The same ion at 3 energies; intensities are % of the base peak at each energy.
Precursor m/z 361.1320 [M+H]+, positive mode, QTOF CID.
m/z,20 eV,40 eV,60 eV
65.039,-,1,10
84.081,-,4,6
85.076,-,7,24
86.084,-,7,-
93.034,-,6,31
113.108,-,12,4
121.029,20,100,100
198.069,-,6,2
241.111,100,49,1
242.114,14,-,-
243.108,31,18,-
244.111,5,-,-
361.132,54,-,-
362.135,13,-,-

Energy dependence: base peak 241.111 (C12H18ClN2O+) at low CE -> 121.029 (C7H5O2+) at high CE.
FORMULA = C19H21ClN2O3
SMILES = O=C(c1ccccc1O)N1CCN(CCOc2ccc(Cl)cc2)CC1
NAME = 2-{4-[2-(4-chlorophenoxy)ethyl]piperazine-1-carbonyl}phenol
